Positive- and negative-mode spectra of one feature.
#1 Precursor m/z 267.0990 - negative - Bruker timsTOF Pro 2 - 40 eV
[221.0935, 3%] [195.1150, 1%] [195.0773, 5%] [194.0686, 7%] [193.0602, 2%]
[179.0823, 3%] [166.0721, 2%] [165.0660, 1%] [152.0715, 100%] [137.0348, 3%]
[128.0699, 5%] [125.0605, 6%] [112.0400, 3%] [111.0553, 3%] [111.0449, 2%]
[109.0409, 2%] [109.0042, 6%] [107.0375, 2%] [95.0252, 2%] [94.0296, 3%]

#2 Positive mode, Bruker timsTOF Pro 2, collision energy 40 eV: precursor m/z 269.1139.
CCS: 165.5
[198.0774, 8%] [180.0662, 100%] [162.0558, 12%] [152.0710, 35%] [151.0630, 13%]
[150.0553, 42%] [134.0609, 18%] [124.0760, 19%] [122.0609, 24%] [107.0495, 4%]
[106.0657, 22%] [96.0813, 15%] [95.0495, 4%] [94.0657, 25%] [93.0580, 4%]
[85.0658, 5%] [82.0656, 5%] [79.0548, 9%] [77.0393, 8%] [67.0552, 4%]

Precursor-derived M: 268.1063 from 267.0990 as [M-H]-, 268.1066 from 269.1139 as [M+H]+.
{"formula": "C12H16N2O5", "fragments": "from the [M+H]+ precursor, 180.0662 C9H10NO3+; 152.0710 C8H10NO2+; 150.0553 C8H8NO2+; 122.0609 C7H8NO+; 94.0657 C6H8N+", "smiles": "O1CCC(c2nc(C(=O)NC(C)C(=O)O)co2)CC1"}
